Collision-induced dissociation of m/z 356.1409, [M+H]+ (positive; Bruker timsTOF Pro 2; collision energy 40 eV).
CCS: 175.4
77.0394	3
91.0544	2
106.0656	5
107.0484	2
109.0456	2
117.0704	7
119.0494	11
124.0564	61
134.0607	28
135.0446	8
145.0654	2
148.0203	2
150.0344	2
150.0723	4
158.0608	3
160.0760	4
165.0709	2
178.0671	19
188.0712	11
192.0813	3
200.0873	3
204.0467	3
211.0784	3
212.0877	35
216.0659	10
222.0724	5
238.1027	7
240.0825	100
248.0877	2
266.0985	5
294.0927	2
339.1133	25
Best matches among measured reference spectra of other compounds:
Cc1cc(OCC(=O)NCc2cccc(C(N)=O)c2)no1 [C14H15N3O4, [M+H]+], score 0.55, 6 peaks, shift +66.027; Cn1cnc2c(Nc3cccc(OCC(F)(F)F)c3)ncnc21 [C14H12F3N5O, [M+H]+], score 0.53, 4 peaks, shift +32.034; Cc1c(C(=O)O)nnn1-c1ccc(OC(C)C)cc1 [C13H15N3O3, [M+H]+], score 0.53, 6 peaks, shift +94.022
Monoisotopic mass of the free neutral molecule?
355.1332
Candidate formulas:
C19H18FN3O3 (+1.1 ppm), C9H19F2N9O2S (-4.0 ppm), C17H18ClN7 (+6.8 ppm), C13H23ClFN3O5 (+7.3 ppm), C12H23FN3O6P (+7.8 ppm); 73 CHNOPSFCl formulas within 10 ppm
What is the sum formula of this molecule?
C19H18FN3O3
Precursor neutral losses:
H3N (ammonia) to 339.1133
Diagnostic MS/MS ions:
109.0456 = fluorobenzyl
Unsaturation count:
12
List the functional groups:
amide; lactam; benzene ring; aryl fluoride
2D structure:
NC(=O)c1cccc(CNC(=O)C2CC(=O)N(c3ccccc3F)C2)c1
Common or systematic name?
N-[(3-carbamoylphenyl)methyl]-1-(2-fluorophenyl)-5-oxopyrrolidine-3-carboxamide
